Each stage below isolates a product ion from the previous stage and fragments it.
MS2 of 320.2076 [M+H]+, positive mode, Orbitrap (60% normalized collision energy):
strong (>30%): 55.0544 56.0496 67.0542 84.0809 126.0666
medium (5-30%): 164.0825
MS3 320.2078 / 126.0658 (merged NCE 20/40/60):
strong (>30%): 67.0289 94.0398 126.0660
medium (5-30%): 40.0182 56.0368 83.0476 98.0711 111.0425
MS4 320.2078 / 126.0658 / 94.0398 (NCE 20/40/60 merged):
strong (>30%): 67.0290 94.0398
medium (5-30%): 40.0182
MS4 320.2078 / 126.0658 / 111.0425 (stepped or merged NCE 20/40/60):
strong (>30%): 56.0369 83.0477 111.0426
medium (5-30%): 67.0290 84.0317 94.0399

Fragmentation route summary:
C16H26N5O2+, minus C11H18N2O gives C5H8N3O+, minus CH4O gives C4H4N3+
C16H26N5O2+, minus C11H18N2O gives C5H8N3O+, minus CH3 gives C4H5N3O+
Which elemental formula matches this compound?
C16H25N5O2
Proposed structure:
COc1nccnc1NC1CCN(C(=O)NC2CCCC2)CC1
Name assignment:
N-CYCLOPENTYL-4-[(3-METHOXYPYRAZIN-2-YL)AMINO]PIPERIDINE-1-CARBOXAMIDE
